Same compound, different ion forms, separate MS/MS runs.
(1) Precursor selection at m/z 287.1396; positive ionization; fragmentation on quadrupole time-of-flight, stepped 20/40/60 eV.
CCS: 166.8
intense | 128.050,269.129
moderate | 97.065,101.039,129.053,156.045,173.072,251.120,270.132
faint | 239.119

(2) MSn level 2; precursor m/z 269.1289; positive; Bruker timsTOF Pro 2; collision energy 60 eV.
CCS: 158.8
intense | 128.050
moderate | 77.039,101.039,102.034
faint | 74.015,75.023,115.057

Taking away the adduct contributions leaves 286.1323 from 287.1396 as [M+H]+; 286.1322 from 269.1289 as [M+H-H2O]+.
1. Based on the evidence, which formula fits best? C16H18N2O3
2. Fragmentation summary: from the [M+H-H2O]+ precursor, 128.050 C9H6N+; 102.034 C7H4N+; 77.039 C6H5+
3. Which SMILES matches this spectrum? O=C(NCC1(O)CCOCC1)c1nccc2ccccc12
